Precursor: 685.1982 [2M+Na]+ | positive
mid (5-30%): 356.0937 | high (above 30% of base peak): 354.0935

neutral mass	331.1042
formula	C18H18FNO2S
instrument	Bruker timsTOF Pro 2
collision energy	60 eV
ccs	261.8
